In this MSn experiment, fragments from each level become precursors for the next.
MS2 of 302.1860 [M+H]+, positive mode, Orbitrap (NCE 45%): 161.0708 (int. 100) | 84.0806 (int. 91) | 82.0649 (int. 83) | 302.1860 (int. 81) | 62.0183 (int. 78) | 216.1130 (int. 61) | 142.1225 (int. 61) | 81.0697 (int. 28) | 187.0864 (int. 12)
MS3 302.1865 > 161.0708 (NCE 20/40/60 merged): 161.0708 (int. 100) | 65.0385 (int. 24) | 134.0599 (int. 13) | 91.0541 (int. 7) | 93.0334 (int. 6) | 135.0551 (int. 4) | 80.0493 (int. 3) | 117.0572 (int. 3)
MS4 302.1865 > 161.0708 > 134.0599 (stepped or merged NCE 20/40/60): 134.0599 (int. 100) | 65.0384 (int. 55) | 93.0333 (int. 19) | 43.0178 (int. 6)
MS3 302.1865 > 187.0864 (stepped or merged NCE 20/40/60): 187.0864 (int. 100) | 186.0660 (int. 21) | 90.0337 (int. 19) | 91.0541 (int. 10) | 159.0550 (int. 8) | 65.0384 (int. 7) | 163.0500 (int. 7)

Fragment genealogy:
C17H24N3O2+ -(C8H15NO)-> C9H9N2O+ -(CHN)-> C8H8NO+
C17H24N3O2+ -(C6H13NO)-> C11H11N2O+
Question: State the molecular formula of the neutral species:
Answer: C17H23N3O2
Question: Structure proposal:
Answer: c1ccc2oc(N3CCN(CC4CCCOC4)CC3)nc2c1
